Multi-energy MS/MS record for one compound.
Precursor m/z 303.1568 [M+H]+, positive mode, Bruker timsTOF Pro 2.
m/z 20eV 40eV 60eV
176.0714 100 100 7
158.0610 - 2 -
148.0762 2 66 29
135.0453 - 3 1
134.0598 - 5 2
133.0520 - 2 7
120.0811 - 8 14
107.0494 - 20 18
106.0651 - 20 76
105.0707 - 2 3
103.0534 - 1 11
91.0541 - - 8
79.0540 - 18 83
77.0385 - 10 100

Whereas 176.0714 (C10H10NO2+) is the most intense fragment under gentle conditions, 77.0385 (C6H5+) prevails under harsh ones.
formula: C14H18N6O2
smiles: CC(=O)Nc1cc(C(=O)NC(C)c2nnnn2C)ccc1C
